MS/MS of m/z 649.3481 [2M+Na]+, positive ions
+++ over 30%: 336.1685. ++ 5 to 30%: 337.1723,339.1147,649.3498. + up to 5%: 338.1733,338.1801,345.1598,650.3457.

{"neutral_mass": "313.1790", "formula": "C18H23N3O2", "rdbe": "9", "instrument": "Bruker timsTOF Pro 2", "collision_energy": "20 eV", "ccs": "263.7"}
